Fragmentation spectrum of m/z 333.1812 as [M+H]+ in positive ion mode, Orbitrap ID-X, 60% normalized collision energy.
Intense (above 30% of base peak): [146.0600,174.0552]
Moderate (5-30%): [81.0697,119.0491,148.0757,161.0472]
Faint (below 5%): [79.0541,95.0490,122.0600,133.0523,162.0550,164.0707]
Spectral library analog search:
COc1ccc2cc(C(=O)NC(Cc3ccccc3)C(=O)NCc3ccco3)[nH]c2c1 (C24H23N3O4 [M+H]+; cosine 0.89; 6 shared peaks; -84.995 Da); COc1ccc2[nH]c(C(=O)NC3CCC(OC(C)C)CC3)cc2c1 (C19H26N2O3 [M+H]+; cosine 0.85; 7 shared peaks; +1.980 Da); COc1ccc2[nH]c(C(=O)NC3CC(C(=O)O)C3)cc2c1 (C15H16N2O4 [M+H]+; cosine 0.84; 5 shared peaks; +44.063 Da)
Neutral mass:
332.1736
Which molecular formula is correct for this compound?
C18H24N2O4
Formula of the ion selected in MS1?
C18H25N2O4+
Fragment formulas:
174.0552 C10H8NO2+; 161.0472 C9H7NO2+; 146.0600 C9H8NO+
Detected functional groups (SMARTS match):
amide, alcohol, methoxy, benzene ring, indole
Structure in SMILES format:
COc1ccc2cc(C(=O)NCC3(OCCO)CCCC3)[nH]c2c1
